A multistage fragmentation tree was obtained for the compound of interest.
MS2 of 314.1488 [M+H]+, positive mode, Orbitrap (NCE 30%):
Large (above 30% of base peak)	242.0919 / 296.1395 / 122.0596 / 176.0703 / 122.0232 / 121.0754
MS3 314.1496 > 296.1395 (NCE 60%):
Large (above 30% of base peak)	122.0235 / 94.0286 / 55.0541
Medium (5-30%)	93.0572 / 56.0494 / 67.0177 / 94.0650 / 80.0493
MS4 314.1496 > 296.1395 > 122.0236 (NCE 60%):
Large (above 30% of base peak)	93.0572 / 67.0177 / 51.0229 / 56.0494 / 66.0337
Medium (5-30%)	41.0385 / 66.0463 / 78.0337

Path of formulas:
C17H20N3O3+ -(H2O)-> C17H18N3O2+ -(C11H14N2)-> C6H4NO2+
1. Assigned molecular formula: C17H19N3O3
2. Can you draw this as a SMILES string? O=C(NCC(O)c1ccccn1)c1ccnc(OCC2CC2)c1
